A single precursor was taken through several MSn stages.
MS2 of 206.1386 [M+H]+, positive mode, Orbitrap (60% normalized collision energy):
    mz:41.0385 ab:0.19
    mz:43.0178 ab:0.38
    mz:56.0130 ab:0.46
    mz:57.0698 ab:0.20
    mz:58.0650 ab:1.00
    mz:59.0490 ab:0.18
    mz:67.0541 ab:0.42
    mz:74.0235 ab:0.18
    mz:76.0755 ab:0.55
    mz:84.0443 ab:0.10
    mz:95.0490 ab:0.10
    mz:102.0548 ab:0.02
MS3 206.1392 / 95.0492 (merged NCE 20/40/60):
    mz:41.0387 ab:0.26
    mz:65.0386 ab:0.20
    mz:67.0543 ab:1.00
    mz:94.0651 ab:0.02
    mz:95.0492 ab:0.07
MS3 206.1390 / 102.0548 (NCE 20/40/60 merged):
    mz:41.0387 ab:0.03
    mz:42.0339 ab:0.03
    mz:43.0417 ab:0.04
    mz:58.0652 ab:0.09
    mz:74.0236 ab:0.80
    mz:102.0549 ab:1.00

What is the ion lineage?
C9H20NO4+, minus C3H13NO3 gives C6H7O+
C9H20NO4+, minus C5H12O2 gives C4H8NO2+
Formula: C9H19NO4
Class: Lipids and lipid-like molecules > Fatty Acyls > Fatty amides
Smiles: CC(C)(CO)C(O)C(=O)NCCCO
